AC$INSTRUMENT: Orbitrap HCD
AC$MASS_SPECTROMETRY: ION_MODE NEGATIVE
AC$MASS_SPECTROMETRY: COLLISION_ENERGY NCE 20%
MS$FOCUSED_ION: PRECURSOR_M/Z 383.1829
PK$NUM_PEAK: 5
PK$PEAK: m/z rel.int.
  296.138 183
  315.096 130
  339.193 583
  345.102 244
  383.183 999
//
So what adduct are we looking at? [M-H]-
Which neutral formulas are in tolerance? C24H26F2O2 (+0.2 ppm), C18H28N2O7 (+1.4 ppm), C19H24N6O3 (-2.1 ppm), C19H29FN2O3S (+4.9 ppm); 40 CHNOPSFCl formulas within 5 ppm
Elemental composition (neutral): C19H24N6O3
Which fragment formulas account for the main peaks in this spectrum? 339.193 C18H23N6O-
RDBE: 11
Q: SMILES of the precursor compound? CCn1c(N2CCC(c3nc(C(C)C)no3)CC2)nc2cc(C(=O)O)cnc21
